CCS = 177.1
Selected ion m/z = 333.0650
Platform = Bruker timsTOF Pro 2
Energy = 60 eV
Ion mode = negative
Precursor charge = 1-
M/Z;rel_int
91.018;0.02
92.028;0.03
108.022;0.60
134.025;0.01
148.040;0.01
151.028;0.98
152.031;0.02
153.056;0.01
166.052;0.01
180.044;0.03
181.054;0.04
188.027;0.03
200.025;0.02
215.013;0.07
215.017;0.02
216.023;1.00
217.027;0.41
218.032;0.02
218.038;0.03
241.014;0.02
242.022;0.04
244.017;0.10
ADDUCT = [M-H]-
FORMULA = C16H15ClN2O4
FRAGMENTS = 244.017 C13H7ClNO2-
SMILES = COc1cccc(C(N)=O)c1OCC(=O)Nc1ccc(Cl)cc1
